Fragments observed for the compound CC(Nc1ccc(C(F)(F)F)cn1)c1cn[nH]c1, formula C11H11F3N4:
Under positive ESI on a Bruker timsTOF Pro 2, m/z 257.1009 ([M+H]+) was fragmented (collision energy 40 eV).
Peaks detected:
above 30% of base peak at m/z 95.061 [C5H7N2+] 163.048 [C6H6F3N2+].
5-30% at m/z 68.050 146.022 [C6H3F3N+] 189.064 [C8H8F3N2+].
below 5% at m/z 69.046 [C3H5N2+] 143.042 [C6H5F2N2+] 162.053.
Ion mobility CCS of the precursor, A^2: 154.7
